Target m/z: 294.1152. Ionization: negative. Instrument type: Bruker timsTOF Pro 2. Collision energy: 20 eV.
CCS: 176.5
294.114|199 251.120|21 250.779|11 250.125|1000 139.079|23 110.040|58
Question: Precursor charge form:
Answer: [M-H]-
Question: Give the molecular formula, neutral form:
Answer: C15H18FNO4
Question: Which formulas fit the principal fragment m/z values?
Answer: 250.125 C14H17FNO2-; 110.040 C6H5FN-
Question: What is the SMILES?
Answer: O=C(O)c1cc(NC(=O)C(O)C2CCCCC2)ccc1F
Question: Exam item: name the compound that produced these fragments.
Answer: 5-(2-cyclohexyl-2-hydroxyacetamido)-2-fluorobenzoic acid
